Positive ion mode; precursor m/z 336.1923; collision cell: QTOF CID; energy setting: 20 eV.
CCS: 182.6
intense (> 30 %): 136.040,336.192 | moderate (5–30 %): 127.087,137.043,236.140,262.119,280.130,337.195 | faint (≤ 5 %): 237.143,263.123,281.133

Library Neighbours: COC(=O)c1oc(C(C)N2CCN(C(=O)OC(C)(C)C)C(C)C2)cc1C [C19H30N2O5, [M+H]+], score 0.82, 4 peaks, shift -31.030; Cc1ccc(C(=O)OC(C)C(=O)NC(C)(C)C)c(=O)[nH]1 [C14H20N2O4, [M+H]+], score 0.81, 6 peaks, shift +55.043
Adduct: [M+H]+
Formula: C17H25N3O4
Fragments: 280.130 C13H18N3O4+, 262.119 C13H16N3O3+, 236.140 C12H18N3O2+, 136.040 C7H6NO2+, 127.087 C6H11N2O+
Neutral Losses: C4H8 (butene) to 280.130
Rdbe: 7
Groups: amide; methoxy; carbamate; pyridine
Smiles: COc1ccc(C(=O)N2CCCN(C(=O)OCC(C)C)CC2)cn1
